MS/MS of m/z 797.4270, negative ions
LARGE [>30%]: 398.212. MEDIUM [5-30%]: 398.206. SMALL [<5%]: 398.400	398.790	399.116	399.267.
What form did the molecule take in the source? [2M-H]-. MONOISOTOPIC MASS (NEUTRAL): 399.2158. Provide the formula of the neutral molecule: C22H29N3O4. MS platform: Bruker timsTOF Pro 2. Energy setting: 40 eV. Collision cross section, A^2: 285.4.
